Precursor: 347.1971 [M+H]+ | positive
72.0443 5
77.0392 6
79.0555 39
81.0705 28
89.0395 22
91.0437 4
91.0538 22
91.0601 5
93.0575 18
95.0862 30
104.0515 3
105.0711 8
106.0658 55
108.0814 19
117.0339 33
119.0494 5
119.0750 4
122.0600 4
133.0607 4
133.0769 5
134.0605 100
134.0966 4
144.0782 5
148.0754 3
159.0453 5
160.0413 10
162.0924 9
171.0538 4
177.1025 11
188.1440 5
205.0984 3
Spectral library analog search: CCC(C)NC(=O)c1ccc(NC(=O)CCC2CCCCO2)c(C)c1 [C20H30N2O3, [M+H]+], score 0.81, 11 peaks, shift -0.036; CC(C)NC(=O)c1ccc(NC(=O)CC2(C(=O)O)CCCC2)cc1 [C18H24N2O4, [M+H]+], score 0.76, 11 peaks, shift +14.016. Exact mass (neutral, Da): 346.1893. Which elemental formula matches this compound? C19H26N2O4. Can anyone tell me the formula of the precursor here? C19H27N2O4+. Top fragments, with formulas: 134.0605 C8H8NO+; 117.0339 C8H5O+; 106.0658 C7H8N+; 95.0862 C7H11+; 91.0538 C7H7+; 89.0395 C7H5+; 81.0705 C6H9+; 79.0555 C6H7+. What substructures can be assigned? carboxylic acid, amide, benzene ring. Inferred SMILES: N(C(=O)CC1(C(=O)O)CCCCC1)c1ccc(C(=O)NCC)cc1C. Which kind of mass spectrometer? Bruker timsTOF Pro 2. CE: 60 eV. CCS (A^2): 190.4.
